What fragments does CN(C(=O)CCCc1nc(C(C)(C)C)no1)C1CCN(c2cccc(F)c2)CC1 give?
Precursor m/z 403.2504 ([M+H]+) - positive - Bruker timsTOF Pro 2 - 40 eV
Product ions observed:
strong (>30%): 178.1038
medium (5-30%): 150.0722 124.0564
weak (<5%): 122.0405 176.0874
Ion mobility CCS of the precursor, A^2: 194.7
